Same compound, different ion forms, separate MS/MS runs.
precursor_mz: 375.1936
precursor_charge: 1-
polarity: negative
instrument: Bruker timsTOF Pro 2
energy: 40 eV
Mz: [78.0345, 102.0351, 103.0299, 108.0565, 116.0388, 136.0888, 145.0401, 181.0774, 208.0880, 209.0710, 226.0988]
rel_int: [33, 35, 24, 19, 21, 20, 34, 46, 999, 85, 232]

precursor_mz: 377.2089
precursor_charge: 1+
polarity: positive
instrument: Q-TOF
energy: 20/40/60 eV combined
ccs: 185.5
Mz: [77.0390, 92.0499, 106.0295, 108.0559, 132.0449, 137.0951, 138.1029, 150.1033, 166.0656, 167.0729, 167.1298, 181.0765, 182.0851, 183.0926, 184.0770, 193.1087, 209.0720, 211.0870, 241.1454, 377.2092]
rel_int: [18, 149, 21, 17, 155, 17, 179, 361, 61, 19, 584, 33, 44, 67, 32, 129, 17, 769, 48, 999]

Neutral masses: 376.2009 from 375.1936 as [M-H]-; 376.2016 from 377.2089 as [M+H]+.
Formula	C21H24N6O
Fragments	from the [M-H]- precursor, 226.0988 C13H12N3O-, 209.0710 C13H9N2O-, 208.0880 C13H10N3-, 181.0774 C12H9N2-, 102.0351 C7H4N-
Smiles	n1nc(CCNC(=O)c2ccccc2NCc2cccnc2)n2c1CCCC2
